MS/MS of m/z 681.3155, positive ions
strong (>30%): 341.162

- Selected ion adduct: [2M+H]+
- Composition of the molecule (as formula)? C18H20N4O3
- Write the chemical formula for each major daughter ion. 341.162 C18H21N4O3+
- Instrument: Bruker timsTOF Pro 2
- Energy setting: 20 eV
- Collision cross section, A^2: 255.1
